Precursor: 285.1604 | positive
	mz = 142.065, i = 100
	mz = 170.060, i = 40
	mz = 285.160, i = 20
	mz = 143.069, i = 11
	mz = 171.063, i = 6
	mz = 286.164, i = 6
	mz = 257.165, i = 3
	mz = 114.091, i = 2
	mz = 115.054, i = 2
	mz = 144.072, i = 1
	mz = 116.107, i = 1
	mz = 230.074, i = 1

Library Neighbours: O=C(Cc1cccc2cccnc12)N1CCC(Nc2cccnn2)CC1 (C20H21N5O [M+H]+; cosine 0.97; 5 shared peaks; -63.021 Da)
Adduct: [M+H]+
Formula: C17H20N2O2
Smiles: CC1COCCN(C(=O)C2(c3ccc(C#N)cc3)CC2)C1
Name: 4-[1-(6-methyl-1,4-oxazepane-4-carbonyl)cyclopropyl]benzonitrile
Instrument: Bruker timsTOF Pro 2
Collision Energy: 20 eV
Ccs: 170.3
